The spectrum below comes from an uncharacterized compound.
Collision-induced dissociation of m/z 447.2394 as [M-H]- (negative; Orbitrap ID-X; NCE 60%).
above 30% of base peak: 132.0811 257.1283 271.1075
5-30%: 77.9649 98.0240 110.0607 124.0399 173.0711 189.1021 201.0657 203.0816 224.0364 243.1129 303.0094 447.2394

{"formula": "C26H32N4O3", "groups": "amide, lactam, aniline nitrogen, benzene ring, piperazine", "name": "2-METHYL-N-(3-{4-[4-(3-METHYLPHENYL)PIPERAZINE-1-CARBONYL]-2-OXOPYRROLIDIN-1-YL}PHENYL)PROPANAMIDE", "smiles": "Cc1cccc(N2CCN(C(=O)C3CC(=O)N(c4cccc(NC(=O)C(C)C)c4)C3)CC2)c1"}
